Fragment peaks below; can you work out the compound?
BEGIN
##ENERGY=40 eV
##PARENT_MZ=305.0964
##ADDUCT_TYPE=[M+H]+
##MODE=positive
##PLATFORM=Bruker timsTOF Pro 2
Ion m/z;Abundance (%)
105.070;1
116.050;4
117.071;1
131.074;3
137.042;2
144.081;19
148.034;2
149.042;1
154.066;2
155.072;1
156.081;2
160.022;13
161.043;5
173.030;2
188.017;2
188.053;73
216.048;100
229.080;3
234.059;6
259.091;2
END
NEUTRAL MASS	304.0882
FORMULA	C15H16N2O3S
SMILES	CCc1ccc(-c2nc(C(=O)NCC(=O)OC)cs2)cc1
